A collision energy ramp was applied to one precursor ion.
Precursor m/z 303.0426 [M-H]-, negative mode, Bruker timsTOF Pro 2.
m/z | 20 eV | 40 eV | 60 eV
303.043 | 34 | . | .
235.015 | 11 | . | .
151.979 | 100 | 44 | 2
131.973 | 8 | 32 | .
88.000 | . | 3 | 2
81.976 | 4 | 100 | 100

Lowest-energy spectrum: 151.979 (C4HF3NS-) on top. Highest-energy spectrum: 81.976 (C3NS-) on top.
- Based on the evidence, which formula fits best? C12H11F3N2O2S
- Translate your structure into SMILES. CCC(NC(=O)c1ccco1)c1nc(C(F)(F)F)cs1
- What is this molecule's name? N-{1-[4-(trifluoromethyl)-1,3-thiazol-2-yl]propyl}furan-2-carboxamide
